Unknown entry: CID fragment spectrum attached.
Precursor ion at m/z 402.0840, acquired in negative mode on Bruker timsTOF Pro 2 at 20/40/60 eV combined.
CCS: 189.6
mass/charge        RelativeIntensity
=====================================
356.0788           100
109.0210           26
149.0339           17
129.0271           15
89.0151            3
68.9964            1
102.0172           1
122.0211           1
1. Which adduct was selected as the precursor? [M+HCOO]-
2. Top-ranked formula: C16H15ClF3N3O
3. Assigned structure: O=C(NCC1(c2cccc(Cl)c2)CC1)c1cnn(CC(F)(F)F)c1
4. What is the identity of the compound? N-{[1-(3-chlorophenyl)cyclopropyl]methyl}-1-(2,2,2-trifluoroethyl)-1H-pyrazole-4-carboxamide
